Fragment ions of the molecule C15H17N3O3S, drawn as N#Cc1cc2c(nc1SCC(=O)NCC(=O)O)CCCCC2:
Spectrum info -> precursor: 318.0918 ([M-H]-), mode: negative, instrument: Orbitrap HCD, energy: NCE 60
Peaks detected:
# mz, Relative intensity, assignment
41.9980, 7, CNO-
46.9955, 10, CH3S-
57.9751, 5, CNS-
70.0292, 10, C3H4NO-
74.0241, 26, C2H4NO2-
90.9852, 100, 
100.0034, 9, C3H2NO3-
171.0918, 20, C11H11N2-
178.0686, 5, C10H12NS-
187.0867, 12, 
199.0864, 4, 
200.1181, 6, 
202.0688, 5, C12H12NS-
203.0637, 45, C11H11N2S-
217.0793, 69, C12H13N2S-
226.0976, 13, 
